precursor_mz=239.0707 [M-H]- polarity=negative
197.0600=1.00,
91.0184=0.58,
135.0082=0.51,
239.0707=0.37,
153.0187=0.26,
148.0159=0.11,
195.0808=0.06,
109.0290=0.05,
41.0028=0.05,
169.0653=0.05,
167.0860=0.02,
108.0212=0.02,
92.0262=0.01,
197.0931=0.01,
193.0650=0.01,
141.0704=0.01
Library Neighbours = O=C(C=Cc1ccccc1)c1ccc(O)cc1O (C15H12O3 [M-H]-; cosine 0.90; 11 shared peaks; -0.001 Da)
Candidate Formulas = C10H13ClN4O (+0.8 ppm), C10H21ClS2 (+2.7 ppm), C15H12O3 (-2.8 ppm), C6H14FN4O3P (-3.2 ppm); 10 CHNOPSFCl formulas within 5 ppm
Formula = C15H12O3
Fragments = 197.0600 C13H9O2-, 195.0808 C14H11O-, 148.0159 C8H4O3-, 135.0082 C7H3O3-, 91.0184 C6H3O-
Rdbe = 10
Class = Phenylpropanoids and polyketides / Flavonoids
Np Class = Shikimates and Phenylpropanoids / Flavonoids
Name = 7-hydroxyflavanone
Smiles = O=C1CC(c2ccccc2)Oc2cc(O)ccc21
Reported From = Virola surinamensis, Zuccagnia punctata, Muntingia calabura and 2 more
Instrument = Orbitrap ID-X
Collision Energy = 45% (normalized)
